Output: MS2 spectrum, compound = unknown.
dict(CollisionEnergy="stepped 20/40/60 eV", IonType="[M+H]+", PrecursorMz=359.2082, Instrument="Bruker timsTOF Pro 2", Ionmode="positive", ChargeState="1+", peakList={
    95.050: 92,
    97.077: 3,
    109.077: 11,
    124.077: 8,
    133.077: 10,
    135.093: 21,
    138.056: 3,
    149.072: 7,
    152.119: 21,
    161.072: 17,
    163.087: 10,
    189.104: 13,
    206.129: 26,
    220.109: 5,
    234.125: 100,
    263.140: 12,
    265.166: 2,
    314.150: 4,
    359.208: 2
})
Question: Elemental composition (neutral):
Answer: C19H26N4O3
Question: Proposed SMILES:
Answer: CCN1C(=O)CC(C(=O)N(C)Cc2occc2C)C1c1cnn(C)c1C
